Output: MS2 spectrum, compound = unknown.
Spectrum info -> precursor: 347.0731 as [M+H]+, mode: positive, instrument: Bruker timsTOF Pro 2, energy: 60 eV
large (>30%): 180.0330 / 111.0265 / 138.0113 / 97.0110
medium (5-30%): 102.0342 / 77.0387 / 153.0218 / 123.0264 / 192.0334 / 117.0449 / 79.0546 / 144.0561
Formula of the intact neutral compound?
C16H15ClN4OS
Annotation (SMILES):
O=C(Cn1ncnc1-c1ccccc1Cl)NCCc1cccs1
